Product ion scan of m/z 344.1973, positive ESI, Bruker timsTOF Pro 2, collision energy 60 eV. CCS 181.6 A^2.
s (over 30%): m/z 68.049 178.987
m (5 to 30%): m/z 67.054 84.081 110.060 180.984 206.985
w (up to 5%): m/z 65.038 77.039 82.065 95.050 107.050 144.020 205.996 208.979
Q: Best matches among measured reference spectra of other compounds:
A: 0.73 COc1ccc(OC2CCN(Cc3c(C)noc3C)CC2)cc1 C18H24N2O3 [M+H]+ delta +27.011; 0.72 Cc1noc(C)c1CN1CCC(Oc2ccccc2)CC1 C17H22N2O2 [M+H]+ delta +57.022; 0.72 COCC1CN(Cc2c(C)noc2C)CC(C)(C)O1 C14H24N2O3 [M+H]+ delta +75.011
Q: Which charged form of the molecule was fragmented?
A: [M+H]+
Q: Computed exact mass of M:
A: 343.1896
Q: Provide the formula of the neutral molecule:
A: C19H25N3O3
Q: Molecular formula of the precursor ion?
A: C19H26N3O3+
Q: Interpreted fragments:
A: 110.060 C6H8NO+; 84.081 C5H10N+; 68.049 C4H6N+
Q: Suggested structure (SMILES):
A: Cc1noc(C)c1CN(C)C(=O)NC1CCCC1Oc1ccccc1
Q: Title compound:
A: 3-[(3,5-dimethyl-1,2-oxazol-4-yl)methyl]-3-methyl-1-(2-phenoxycyclopentyl)urea
